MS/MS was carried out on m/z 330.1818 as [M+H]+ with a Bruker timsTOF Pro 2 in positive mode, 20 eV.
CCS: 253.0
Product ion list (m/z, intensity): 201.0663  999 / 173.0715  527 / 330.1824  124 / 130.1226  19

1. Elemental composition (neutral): C18H23N3O3
2. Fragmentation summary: 201.0663 C11H9N2O2+, 173.0715 C10H9N2O+
3. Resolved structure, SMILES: CCN(CC1CCOC1)C(=O)Cn1nc(C)c2ccccc2c1=O
